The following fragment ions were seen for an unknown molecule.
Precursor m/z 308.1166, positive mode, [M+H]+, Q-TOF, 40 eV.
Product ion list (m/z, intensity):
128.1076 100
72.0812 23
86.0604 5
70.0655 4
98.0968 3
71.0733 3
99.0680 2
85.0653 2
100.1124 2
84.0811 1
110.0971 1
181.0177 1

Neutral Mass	307.1088
Precursor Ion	C15H19ClN3O2+
Fragments	128.1076 C7H14NO+; 86.0604 C4H8NO+; 72.0812 C4H10N+
Formula	C15H18ClN3O2
Rdbe	8
Groups	tertiary amine, benzene ring, pyrimidine, aryl chloride
Smiles	c1cc(Cl)cc2c(=O)[nH]c(CN3CCOCC(C)C3)nc12
